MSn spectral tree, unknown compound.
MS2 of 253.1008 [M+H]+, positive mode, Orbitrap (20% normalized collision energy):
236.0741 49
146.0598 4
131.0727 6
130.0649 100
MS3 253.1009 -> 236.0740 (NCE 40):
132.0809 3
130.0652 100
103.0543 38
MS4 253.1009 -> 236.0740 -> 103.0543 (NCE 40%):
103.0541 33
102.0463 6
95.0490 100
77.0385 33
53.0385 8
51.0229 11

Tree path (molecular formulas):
C12H17N2O2S+ -(H3N)-> C12H14NO2S+ -(C4H7NO2S)-> C8H7+
formula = C12H16N2O2S
smiles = NC1c2ccccc2CC1NS(=O)(=O)C1CC1
